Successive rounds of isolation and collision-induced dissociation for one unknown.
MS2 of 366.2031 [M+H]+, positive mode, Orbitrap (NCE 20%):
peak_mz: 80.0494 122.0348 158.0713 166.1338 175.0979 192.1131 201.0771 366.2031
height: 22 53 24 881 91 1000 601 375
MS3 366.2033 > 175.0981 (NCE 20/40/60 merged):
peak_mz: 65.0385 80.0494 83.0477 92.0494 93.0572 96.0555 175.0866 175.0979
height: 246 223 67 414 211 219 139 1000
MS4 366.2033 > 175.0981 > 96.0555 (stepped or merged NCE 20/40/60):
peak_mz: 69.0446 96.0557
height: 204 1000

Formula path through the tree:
C19H24N7O+ -(C10H13N3O)-> C9H11N4+ -(C5H5N)-> C4H6N3+
1. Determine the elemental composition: C19H23N7O
2. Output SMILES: Cn1nccc1C1CCCN(C(=O)Nc2ccn(Cc3ccncc3)n2)C1
